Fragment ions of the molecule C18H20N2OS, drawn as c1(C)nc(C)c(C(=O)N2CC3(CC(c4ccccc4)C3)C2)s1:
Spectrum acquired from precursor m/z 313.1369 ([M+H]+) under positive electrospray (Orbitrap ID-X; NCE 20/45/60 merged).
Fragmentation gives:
313.137: 100 [C18H21N2OS+];
140.016: 43 [C6H6NOS+];
169.043: 27 [C7H9N2OS+];
209.074: 20 [C10H13N2OS+];
70.995: 15;
112.021: 9 [C5H6NS+];
114.037: 8 [C5H8NS+];
73.010: 5;
91.054: 4 [C7H7+];
129.070: 3 [C10H9+];
44.979: 2
